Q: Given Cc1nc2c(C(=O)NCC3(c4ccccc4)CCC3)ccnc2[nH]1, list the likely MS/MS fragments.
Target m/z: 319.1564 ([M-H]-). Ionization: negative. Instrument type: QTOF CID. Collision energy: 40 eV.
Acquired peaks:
m/z	rel. int.
319.1578	0.06
291.1264	0.72
132.0572	1.00
131.0496	0.20
